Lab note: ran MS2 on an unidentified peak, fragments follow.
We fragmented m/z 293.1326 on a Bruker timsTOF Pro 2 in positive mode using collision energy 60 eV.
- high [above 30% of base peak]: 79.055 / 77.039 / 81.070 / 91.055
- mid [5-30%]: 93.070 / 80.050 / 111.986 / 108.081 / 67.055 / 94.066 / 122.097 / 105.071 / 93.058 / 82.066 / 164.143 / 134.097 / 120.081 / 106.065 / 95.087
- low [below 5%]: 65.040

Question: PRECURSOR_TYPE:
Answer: [M+H]+
Question: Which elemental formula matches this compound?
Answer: C15H20N2O2S
Question: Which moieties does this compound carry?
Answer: carboxylic acid, tertiary amine, pyrrolidine, thiazole
Question: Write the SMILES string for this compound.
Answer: O=C(O)c1csc(CN2CC(C3CC3)CC2C2CC2)n1
Question: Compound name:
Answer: rac-2-{[(2R,4S)-2,4-dicyclopropylpyrrolidin-1-yl]methyl}-1,3-thiazole-4-carboxylic acid
